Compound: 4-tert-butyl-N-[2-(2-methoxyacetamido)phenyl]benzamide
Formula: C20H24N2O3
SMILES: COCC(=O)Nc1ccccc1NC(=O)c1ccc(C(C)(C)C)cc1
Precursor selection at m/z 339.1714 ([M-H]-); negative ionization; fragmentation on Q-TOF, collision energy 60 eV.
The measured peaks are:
big peaks [above 30% of base peak]: m/z 133.0406 233.1085
mid-size peaks [5-30%]: m/z 249.1403 251.1192
small peaks [below 5%]: m/z 219.0921
Collision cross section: 191.6
